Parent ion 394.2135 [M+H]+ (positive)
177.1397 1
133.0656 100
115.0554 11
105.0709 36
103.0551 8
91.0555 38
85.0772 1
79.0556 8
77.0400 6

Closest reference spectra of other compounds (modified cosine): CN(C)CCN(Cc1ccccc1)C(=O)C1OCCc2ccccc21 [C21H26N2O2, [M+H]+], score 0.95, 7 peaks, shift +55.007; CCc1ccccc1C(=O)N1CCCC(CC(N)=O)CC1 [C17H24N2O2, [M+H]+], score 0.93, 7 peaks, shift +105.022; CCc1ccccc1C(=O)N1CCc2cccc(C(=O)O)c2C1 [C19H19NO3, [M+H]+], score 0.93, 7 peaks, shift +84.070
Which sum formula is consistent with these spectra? C23H27N3O3
Which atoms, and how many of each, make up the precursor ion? C23H28N3O3+
Annotate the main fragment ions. 133.0656 C9H9O+; 115.0554 C9H7+; 105.0709 C8H9+; 103.0551 C8H7+; 91.0555 C7H7+; 79.0556 C6H7+; 77.0400 C6H5+
Detected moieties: amide, tertiary amine, benzene ring, piperazine
Identify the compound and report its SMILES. O=C(NCC(=O)N1CCN(Cc2ccccc2)CC1)C1OCCc2ccccc21
Structure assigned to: N-[2-(4-benzylpiperazin-1-yl)-2-oxoethyl]-3,4-dihydro-1H-2-benzopyran-1-carboxamide
MS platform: Bruker timsTOF Pro 2
Energy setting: 60 eV
Collision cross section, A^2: 190.3
